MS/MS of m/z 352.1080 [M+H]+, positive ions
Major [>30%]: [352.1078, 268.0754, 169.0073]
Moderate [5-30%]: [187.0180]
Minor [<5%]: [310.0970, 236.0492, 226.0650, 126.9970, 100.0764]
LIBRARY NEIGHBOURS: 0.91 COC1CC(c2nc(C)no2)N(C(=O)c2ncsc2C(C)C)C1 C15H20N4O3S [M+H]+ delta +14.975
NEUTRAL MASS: 351.1001
CANDIDATE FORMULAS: C14H23ClNO5P (+1.4 ppm), C14H17N5O4S (+1.7 ppm), C11H15F6N3O3 (-3.0 ppm), C12H16F3N5O2S (+8.7 ppm), C9H21ClF2N5O3P (-8.9 ppm); 95 CHNOPSFCl formulas within 10 ppm
FORMULA: C14H17N5O4S
SMILES: COC1CC(c2nc(C)no2)N(C(=O)c2csc(NC(C)=O)n2)C1
INSTRUMENT: Bruker timsTOF Pro 2
COLLISION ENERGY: 20 eV
CCS: 180.1
